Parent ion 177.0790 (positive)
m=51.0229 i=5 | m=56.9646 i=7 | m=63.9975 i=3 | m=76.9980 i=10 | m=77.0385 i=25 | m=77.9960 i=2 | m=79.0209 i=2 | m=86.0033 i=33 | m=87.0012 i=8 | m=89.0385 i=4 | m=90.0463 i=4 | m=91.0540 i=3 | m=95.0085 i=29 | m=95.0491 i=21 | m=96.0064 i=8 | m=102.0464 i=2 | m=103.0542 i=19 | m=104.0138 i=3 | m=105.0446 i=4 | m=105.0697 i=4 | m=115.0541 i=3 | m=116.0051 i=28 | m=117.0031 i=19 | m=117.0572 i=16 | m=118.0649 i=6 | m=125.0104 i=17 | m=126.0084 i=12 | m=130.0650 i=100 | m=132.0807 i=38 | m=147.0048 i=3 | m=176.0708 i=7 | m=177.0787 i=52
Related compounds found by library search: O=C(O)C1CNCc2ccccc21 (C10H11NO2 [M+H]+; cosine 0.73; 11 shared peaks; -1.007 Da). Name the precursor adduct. [M]+. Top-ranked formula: C10H11NO2. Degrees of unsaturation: 6. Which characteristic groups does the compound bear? carboxylic acid; aniline nitrogen; benzene ring. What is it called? 2-(2,3-dihydro-1H-indol-6-yl)acetic acid. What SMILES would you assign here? O=C(O)Cc1ccc2c(c1)NCC2. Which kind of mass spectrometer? Orbitrap ID-X, MSn scans merged into one pseudo-MS2. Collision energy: stepped or merged NCE 20/40/45/60.
